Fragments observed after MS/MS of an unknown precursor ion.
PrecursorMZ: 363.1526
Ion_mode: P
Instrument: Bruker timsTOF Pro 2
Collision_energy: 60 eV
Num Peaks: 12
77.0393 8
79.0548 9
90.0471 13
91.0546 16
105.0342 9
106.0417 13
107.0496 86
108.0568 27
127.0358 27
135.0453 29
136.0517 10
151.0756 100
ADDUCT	[M+H]+
NEUTRAL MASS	362.1442
PRECURSOR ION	C19H21F2N2O3+
FRAGMENTS	151.0756 C9H11O2+, 127.0358 C7H5F2+, 107.0496 C7H7O+
DIAGNOSTIC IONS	107.0496 = hydroxybenzyl, 91.0546 = benzyl/tropylium
FORMULA	C19H20F2N2O3
RDBE	10
GROUPS	methoxy; urea; benzene ring; aryl fluoride
SMILES	COc1ccc(CNC(=O)NC2CC2c2c(F)cccc2F)cc1OC
